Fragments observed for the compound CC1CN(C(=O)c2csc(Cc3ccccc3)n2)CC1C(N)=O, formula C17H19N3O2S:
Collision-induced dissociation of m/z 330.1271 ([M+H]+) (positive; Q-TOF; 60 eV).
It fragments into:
91.055:63 C7H7+;123.027:10;130.066:5;134.019:100;147.027:7;173.030:9 C10H7NS+;174.038:6 C10H8NS+;202.033:22 C11H8NOS+
CCS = 176.2
